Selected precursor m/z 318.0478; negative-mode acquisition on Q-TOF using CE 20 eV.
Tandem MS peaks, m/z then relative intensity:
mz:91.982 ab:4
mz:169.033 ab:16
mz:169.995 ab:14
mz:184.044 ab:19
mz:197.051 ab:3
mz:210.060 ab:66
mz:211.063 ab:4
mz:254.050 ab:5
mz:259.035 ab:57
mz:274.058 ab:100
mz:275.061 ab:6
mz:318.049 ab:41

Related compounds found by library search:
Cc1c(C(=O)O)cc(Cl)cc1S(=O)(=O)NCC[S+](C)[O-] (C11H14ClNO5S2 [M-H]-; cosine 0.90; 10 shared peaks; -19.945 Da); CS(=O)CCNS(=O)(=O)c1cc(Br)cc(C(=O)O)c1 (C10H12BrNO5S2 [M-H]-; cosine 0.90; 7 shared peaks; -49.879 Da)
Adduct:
[M-H]-
What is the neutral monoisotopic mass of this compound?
319.0548
Which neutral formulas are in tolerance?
C12H17NO5S2 (+0.8 ppm), C10H8F3N5O4 (+7.0 ppm), C10H11F6N3S (-8.5 ppm), C12H18ClN3OS2 (-9.1 ppm); 71 CHNOPSFCl formulas within 10 ppm
Based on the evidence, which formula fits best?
C12H17NO5S2
Which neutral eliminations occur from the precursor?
CO2 (carbon dioxide) to 274.058
Output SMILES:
Cc1ccc(S(=O)(=O)NCCS(C)=O)c(C)c1C(=O)O
Title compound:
3-[(2-methanesulfinylethyl)sulfamoyl]-2,6-dimethylbenzoic acid
